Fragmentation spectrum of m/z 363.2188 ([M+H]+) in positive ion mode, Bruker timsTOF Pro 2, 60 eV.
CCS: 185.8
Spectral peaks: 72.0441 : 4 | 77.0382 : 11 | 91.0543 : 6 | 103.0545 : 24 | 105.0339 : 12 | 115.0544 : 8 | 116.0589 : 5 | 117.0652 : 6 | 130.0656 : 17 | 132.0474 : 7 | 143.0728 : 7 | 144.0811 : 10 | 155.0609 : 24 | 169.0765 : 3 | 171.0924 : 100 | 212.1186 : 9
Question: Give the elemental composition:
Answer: C22H26N4O
Question: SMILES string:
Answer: CC(NCc1cccc(-c2cnn(C)c2)c1)c1ccc(C(=O)N(C)C)cc1
